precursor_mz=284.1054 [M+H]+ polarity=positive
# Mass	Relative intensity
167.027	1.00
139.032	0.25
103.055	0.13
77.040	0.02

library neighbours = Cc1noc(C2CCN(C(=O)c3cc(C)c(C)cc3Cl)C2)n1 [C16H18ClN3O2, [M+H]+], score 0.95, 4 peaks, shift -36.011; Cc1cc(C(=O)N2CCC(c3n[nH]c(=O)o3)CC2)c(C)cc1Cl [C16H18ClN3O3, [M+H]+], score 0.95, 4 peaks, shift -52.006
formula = C14H18ClNO3
rdbe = 6
smiles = Cc1cc(Cl)c(C(=O)NC(C)C(C)C(=O)O)cc1C
instrument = Bruker timsTOF Pro 2
collision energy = 40 eV
ccs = 162.5
